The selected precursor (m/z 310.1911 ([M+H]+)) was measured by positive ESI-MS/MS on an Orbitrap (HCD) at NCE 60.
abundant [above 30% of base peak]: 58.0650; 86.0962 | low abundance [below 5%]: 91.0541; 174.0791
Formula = C19H23N3O
Smiles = CN(C)CCCOc1nn(Cc2ccccc2)c2ccccc12
Name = Benzydamine
